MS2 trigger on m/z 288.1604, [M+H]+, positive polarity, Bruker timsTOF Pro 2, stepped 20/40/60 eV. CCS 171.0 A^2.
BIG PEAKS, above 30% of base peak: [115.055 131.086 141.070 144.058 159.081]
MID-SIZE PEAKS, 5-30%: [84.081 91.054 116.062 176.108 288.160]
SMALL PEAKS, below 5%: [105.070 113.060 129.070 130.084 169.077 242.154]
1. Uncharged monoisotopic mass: 287.1521
2. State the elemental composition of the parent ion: C17H22NO3+
3. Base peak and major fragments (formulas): 159.081 C11H11O+, 144.058 C10H8O+, 141.070 C11H9+, 131.086 C10H11+, 116.062 C9H8+, 115.055 C9H7+, 91.054 C7H7+, 84.081 C5H10N+
4. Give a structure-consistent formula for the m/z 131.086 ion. C10H11+
5. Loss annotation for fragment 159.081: C6H11NO2
6. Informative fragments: 91.054 = benzyl/tropylium
7. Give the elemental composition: C17H21NO3
8. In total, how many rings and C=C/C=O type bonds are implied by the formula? 8
9. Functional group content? carboxylic acid, amide, benzene ring
10. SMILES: Cc1ccccc1C1CC1C(=O)NC(C)(C(=O)O)C1CC1
11. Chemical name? 2-cyclopropyl-2-{[2-(2-methylphenyl)cyclopropyl]formamido}propanoic acid
